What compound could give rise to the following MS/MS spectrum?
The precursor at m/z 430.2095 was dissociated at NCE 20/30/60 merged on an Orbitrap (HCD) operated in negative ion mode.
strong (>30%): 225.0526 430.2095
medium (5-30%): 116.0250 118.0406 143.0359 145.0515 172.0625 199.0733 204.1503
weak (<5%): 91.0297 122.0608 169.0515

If [M-H]- is correct, the neutral compound is 430.2095 + 1.0073 = 431.2168 Da.
Tolerance 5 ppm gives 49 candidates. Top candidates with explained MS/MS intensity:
C17H25F4N9 -0.3 ppm, 53%
C18H30FN5O6 -2.9 ppm, 91%
C15H38N5O3PS2 +3.3 ppm, 63%
C22H25N9O -3.3 ppm, 100%
C24H28F3N3O -3.9 ppm, 78%
The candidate C22H25N9O wins on explained fragment intensity; error -3.3 ppm, RDBE 15.
Fragment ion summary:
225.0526 C10H5N6O-, loss of C12H19N3
204.1503 C12H18N3-, loss of C10H6N6O
199.0733 C9H7N6-, loss of C13H17N3O
118.0406 C6H4N3-, loss of C16H20N6O
116.0250 C6H2N3-, loss of C16H22N6O
Substructures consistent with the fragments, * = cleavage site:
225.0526 *C(=O)c1[nH]ncc1Nc1ncnc2[nH]ccc12
204.1503 *Nc1ccc(CN2CCN(C)CC2)cc1
199.0733 *c1[nH]ncc1Nc1ncnc2[nH]ccc12
118.0406 *c1ncnc2[nH]ccc12
Solution: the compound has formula C22H25N9O and SMILES N1(Cc2ccc(NC(=O)c3[nH]ncc3Nc3ncnc4[nH]ccc34)cc2)CCN(C)CC1.
Caveat: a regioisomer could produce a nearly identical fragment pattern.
